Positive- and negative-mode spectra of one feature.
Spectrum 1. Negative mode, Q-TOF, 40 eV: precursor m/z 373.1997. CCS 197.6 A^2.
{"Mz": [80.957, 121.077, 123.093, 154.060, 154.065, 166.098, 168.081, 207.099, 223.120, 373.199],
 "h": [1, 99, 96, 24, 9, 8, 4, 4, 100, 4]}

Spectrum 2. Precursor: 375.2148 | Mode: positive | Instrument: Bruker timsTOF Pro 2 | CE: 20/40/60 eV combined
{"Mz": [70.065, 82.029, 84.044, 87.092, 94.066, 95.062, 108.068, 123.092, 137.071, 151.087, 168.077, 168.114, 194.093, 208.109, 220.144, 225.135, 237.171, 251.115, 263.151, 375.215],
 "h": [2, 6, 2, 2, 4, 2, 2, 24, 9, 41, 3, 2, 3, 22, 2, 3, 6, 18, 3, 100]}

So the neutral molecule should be 374.2070 from 373.1997 as [M-H]-, 374.2075 from 375.2148 as [M+H]+.
Formula:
C18H26N6O3
Give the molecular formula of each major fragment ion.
from the [M+H]+ precursor, 251.115 C11H15N4O3+; 208.109 C10H14N3O2+; 151.087 C8H11N2O+; 137.071 C7H9N2O+; 123.092 C7H11N2+
Please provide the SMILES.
c1(CC)cc(CC(=O)NC2CCN(c3cc(=O)n(C)c(=O)n3C)C2)n(C)n1
